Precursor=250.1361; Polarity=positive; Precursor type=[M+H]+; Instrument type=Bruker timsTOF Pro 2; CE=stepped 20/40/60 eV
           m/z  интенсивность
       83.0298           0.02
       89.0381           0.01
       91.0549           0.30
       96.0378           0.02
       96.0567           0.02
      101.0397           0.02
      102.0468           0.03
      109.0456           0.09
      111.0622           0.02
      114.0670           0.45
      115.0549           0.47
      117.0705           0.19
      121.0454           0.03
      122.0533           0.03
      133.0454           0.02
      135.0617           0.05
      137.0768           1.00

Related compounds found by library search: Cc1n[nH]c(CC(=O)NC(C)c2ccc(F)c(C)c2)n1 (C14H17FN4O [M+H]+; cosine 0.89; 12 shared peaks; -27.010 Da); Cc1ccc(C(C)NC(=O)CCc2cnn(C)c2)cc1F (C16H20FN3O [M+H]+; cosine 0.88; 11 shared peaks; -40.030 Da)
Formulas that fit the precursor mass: C10H17F2N3O2 (-0.2 ppm), C11H21FNO2P (-2.3 ppm), C13H16FN3O (+4.3 ppm), C10H20FN3OS (-9.2 ppm), C8H16F5N3 (+9.6 ppm); 9 CHNOPSFCl formulas within 10 ppm
Give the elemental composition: C13H16FN3O
Are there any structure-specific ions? 109.0456 = fluorobenzyl
Annotated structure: Cc1cc(F)ccc1C(C)n1cc(CCO)nn1
